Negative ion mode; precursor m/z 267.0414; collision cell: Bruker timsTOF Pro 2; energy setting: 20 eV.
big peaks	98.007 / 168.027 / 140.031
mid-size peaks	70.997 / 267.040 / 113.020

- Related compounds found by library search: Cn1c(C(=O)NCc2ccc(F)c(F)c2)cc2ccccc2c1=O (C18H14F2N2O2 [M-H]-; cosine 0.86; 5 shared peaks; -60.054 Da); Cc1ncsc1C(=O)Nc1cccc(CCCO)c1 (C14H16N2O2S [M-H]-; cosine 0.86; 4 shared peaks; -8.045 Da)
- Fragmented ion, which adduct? [M-H]-
- State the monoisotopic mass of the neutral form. 268.0482
- Formula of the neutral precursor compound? C12H10F2N2OS
- Elemental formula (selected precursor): C12H9F2N2OS-
- Formula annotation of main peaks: 168.027 C8H4F2NO-; 140.031 C7H4F2N-; 113.020 C6H3F2-; 98.007 C4H4NS-
- Contained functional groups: amide; benzene ring; thiazole; aryl fluoride
- Putative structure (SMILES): Cc1ncsc1C(=O)NCc1cc(F)cc(F)c1
